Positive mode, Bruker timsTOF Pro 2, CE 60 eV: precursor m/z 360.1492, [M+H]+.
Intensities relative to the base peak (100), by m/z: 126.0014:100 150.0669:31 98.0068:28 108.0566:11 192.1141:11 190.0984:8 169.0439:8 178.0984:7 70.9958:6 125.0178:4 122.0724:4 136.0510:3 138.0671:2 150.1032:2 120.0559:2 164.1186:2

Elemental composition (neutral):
C17H21N5O2S
In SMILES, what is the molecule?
Cc1ncsc1C(=O)N1CCOC(c2ccnc(N3CCCC3)n2)C1
Known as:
4-(4-methyl-1,3-thiazole-5-carbonyl)-2-[2-(pyrrolidin-1-yl)pyrimidin-4-yl]morpholine
